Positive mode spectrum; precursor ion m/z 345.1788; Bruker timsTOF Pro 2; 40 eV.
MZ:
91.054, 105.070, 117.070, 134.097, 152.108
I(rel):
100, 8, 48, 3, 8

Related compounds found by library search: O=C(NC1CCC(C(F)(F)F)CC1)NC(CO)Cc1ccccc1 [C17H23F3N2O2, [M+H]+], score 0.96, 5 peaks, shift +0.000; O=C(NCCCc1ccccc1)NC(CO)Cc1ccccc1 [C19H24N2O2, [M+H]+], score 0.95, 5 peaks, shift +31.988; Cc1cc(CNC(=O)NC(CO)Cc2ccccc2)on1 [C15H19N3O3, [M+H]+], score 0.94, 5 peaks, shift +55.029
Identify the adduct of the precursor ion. [M+H]+
Deduce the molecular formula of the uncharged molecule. C17H23F3N2O2
Functional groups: alcohol; urea; benzene ring; trifluoromethyl
Give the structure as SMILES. O=C(NC(CO)Cc1ccccc1)NC1CCCC(C(F)(F)F)C1
